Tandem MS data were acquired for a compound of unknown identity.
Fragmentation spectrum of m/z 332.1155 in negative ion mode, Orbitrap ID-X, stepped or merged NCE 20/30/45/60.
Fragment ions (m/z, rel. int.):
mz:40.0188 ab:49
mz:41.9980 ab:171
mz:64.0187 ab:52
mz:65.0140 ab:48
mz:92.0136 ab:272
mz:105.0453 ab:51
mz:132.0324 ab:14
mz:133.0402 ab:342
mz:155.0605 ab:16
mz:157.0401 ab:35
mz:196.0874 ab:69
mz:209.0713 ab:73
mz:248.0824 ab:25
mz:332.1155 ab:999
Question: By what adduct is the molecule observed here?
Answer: [M-H]-
Question: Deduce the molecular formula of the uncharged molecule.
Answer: C18H15N5O2
Question: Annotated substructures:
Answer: amide, benzene ring, furan, pyrazole
Question: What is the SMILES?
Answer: Cc1ccn(-c2cccc(NC(=O)c3cc(-c4ccoc4)n[nH]3)c2)n1
